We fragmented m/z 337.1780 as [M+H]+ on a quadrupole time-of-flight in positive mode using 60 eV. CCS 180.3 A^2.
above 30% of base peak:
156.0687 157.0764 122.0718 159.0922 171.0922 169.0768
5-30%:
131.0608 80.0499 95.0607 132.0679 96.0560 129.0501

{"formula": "C18H20N6O", "smiles": "O=C(Cn1c(C2CC2)nc2ccccc21)NCCNc1ncccn1", "name": "2-(2-cyclopropyl-1H-1,3-benzodiazol-1-yl)-N-{2-[(pyrimidin-2-yl)amino]ethyl}acetamide"}
